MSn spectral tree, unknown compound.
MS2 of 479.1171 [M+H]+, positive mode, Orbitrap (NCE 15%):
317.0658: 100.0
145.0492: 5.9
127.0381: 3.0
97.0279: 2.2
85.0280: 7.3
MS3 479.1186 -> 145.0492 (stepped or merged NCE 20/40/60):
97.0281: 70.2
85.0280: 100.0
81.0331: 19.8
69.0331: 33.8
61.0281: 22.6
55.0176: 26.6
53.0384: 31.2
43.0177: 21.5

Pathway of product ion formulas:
C22H23O12+ -(C16H14O8)-> C6H9O4+
formula: C22H22O12
class: Flavonoid glycosides
smiles: COc1cc(-c2oc3cc(O)cc(O)c3c(=O)c2OC2OC(CO)C(O)C(O)C2O)ccc1O
name: isorhamnetin-3-O-glucoside
